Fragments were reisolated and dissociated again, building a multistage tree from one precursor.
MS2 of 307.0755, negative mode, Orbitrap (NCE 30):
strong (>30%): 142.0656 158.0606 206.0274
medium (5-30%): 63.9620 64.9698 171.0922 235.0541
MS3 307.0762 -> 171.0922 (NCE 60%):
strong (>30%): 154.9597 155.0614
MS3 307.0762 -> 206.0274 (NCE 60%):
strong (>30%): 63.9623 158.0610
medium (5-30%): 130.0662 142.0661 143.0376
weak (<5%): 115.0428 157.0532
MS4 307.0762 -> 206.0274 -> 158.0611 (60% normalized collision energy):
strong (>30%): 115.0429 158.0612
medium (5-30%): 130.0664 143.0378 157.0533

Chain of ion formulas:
C14H15N2O4S- -(C4H7NO2)-> C10H8NO2S- -(OS)-> C10H8NO-
Which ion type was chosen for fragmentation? [M-H]-
Determine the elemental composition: C14H16N2O4S
What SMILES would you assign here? Cc1cc(S(=O)(=O)N(C)C(C)C(=O)O)c2ncccc2c1
Structure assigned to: (2S)-2-(N-methyl-6-methylquinoline-8-sulfonamido)propanoic acid
